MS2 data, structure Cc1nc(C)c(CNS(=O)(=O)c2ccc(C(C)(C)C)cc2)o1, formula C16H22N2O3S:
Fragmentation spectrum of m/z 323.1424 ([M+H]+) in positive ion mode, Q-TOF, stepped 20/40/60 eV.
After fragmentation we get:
minor (<5%): m/z 117.070,118.078,138.014,161.108,181.069
intermediate (5-30%): m/z 83.061,91.054,98.060,105.070,125.071,133.102,166.045,197.064
dominant (>30%): m/z 110.060,323.143
CCS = 184.1
